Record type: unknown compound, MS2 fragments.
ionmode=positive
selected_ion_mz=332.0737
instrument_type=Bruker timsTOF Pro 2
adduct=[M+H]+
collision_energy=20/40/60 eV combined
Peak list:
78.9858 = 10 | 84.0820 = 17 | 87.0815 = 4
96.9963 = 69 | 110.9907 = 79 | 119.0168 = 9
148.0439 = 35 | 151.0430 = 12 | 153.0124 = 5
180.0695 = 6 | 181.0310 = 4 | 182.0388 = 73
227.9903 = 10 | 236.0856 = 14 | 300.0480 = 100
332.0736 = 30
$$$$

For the [M+H]+ case the neutral comes to 332.0737 - 1.0073 = 331.0664 Da.
Within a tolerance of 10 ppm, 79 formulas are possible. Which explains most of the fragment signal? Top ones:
C10H11F2N7O2S +0.4 ppm, 100%
C12H17N3O4S2 +1.1 ppm, 100%
C11H15FN5O2PS -1.2 ppm, 100%
Result: C12H17N3O4S2 (+1.1 ppm, RDBE 6). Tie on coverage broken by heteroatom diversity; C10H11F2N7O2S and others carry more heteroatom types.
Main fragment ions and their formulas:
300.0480 C11H14N3O3S2+, loss of methanol (CH4O)
227.9903 C7H6N3O2S2+, loss of C5H12O2
182.0388 C7H8N3OS+, loss of C5H10O3S
151.0430 C5H11O3S+, loss of C7H7N3OS
148.0439 C5H10NO2S+, loss of C7H8N2O2S
119.0168 C4H7O2S+, loss of C8H11N3O2S
78.9858 CH3O2S+, loss of C11H15N3O2S
Which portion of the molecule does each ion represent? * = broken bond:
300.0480 *C(CC)CS(=O)(=O)NCc1noc(-c2cccs2)n1
182.0388 *NCc1noc(-c2cccs2)n1
151.0430 *S(=O)(=O)CC(CC)OC
148.0439 *CNS(=O)(=O)CC(*)CC
Compound: N(Cc1noc(-c2cccs2)n1)S(=O)(=O)CC(CC)OC; Formula: C12H17N3O4S2
